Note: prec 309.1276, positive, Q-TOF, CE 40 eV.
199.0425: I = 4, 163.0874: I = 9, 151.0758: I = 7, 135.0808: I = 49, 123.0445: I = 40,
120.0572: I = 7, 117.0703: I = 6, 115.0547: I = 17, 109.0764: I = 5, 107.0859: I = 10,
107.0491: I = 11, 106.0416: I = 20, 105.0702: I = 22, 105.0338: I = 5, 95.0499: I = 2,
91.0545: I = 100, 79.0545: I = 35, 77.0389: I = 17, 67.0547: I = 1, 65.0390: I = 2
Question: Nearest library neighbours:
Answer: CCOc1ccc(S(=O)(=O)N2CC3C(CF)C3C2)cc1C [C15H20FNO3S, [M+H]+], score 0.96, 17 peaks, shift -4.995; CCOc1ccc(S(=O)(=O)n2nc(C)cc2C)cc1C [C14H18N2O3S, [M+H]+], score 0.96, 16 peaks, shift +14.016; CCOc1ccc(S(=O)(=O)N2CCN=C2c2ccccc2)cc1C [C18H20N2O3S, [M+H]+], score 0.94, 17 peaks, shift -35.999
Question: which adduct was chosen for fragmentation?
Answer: [M+H]+
Question: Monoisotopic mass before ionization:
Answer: 308.1195
Question: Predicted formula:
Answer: C15H20N2O3S
Question: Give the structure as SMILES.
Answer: CCOc1ccc(S(=O)(=O)n2cc(C)nc2CC)cc1C
Question: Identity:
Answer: 1-(4-ethoxy-3-methylbenzenesulfonyl)-2-ethyl-4-methyl-1H-imidazole
